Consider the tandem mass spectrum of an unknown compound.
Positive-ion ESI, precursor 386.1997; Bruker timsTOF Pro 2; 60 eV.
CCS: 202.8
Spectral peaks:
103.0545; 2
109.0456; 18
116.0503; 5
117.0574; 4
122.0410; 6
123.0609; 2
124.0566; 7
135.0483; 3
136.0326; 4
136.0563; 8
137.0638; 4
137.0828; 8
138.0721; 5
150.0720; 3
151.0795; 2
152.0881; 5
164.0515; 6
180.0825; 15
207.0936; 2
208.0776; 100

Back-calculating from [M+H]+, 386.1997 - 1.0073 yields a neutral mass of 385.1924 Da.
Elemental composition C20H24FN5O2 (+2.6 ppm, RDBE 11), picked from 58 formulas within 10 ppm.
Annotated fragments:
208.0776 C11H11FNO2+, loss of C9H14N4
180.0825 C10H11FNO+, loss of C10H14N4O
164.0515 C9H7FNO+, loss of C11H18N4O
136.0563 C8H7FN+, loss of C12H18N4O2
124.0566 C7H7FN+, loss of C13H18N4O2
122.0410 C7H5FN+, loss of C13H20N4O2
109.0456 C7H6F+, loss of C13H19N5O2; fluorobenzyl
We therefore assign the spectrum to O=C(NCc1nnc(C2CC2)n1C1CC1)c1ccc(N2CCOCC2)c(F)c1, a compound of formula C20H24FN5O2.
